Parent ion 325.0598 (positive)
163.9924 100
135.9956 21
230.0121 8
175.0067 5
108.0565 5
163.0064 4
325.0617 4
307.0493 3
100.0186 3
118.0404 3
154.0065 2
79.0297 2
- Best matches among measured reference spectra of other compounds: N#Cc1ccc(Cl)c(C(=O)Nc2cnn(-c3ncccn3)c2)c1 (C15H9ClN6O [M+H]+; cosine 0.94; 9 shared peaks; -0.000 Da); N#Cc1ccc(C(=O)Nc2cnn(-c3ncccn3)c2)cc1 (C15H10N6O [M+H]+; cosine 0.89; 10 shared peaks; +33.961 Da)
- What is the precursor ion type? [M+H]+
- Which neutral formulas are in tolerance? C15H9ClN6O (-0.3 ppm), C11H15F2N2O3PS (+5.0 ppm), C15H11F3N2OS (-5.8 ppm), C7H13ClF4N6S (-6.7 ppm), C10H15ClFN4O3P (-9.0 ppm); 98 CHNOPSFCl formulas within 10 ppm
- Identify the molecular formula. C15H9ClN6O
- Please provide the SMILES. N#Cc1ccc(C(=O)Nc2cnn(-c3ncccn3)c2)cc1Cl
- Which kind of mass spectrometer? Bruker timsTOF Pro 2
- Energy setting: 40 eV
- CCS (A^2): 180.0
